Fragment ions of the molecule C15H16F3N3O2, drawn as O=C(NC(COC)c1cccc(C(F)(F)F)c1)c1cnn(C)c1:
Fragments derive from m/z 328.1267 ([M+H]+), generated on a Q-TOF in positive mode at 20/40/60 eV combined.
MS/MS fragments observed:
  mz 109.040 intens 1.00 C5H5N2O+
  mz 126.067 intens 0.06 C5H8N3O+
  mz 151.036 intens 0.03 C9H5F2+
  mz 203.068 intens 0.03 C10H10F3O+
  mz 296.101 intens 0.08 C14H13F3N3O+
  mz 328.128 intens 0.03 C15H17F3N3O2+
Ion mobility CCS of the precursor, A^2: 175.1
